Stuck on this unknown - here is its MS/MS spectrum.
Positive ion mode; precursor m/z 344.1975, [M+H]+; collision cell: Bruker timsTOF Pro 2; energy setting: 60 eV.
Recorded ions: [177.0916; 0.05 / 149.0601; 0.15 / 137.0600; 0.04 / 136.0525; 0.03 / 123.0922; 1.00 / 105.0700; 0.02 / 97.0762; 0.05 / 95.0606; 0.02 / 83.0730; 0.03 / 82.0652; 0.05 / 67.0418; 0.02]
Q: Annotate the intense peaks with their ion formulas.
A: 177.0916 C11H13O2+; 149.0601 C9H9O2+; 123.0922 C7H11N2+; 97.0762 C5H9N2+; 82.0652 C5H8N+
Q: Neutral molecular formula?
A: C19H25N3O3
Q: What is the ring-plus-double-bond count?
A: 9
Q: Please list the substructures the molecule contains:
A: amide, benzene ring, pyrazole
Q: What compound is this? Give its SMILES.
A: C(C)(C(=O)NC(C)(C)c1ccc2c(c1)OCCO2)c1c(C)n[nH]c1C
Q: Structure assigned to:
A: N-[2-(2,3-dihydro-1,4-benzodioxin-6-yl)propan-2-yl]-2-(3,5-dimethyl-1H-pyrazol-4-yl)propanamide
